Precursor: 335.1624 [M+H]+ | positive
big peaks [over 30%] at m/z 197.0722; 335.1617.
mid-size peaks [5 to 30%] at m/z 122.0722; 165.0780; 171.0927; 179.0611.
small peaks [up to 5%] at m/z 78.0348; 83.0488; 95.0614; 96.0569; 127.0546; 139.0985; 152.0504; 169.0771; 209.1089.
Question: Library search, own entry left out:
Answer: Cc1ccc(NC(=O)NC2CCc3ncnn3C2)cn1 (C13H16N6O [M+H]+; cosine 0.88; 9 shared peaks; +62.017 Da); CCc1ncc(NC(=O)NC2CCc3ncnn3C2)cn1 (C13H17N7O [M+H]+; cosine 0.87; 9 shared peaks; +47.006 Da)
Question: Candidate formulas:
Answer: C16H23N4O2P (-2.2 ppm), C18H18N6O (+2.7 ppm), C20H27ClS (+8.8 ppm); 49 CHNOPSFCl formulas within 10 ppm
Question: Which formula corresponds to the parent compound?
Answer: C18H18N6O
Question: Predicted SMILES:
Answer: n1cnn2c1CCC(NC(=O)Nc1ccccc1-c1ccncc1)C2
Question: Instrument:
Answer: Bruker timsTOF Pro 2
Question: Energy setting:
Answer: 20/40/60 eV combined
Question: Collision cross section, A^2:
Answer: 173.8
